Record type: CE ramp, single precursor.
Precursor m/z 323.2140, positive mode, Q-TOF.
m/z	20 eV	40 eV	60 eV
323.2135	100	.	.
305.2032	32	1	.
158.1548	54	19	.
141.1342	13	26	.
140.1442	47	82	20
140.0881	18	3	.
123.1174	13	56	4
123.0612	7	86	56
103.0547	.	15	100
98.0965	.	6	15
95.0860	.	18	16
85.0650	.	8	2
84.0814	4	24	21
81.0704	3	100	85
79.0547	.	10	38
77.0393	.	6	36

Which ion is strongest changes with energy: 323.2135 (C18H28FN2O2+) at the low end, 103.0547 (C8H7+) at the high end.
So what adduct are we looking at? [M+H]+
Neutral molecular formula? C18H27FN2O2
Elucidated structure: CC(C)CC1(CO)CCCN1C(=O)NCCc1ccc(F)cc1
What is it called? N-[2-(4-fluorophenyl)ethyl]-2-(hydroxymethyl)-2-(2-methylpropyl)pyrrolidine-1-carboxamide
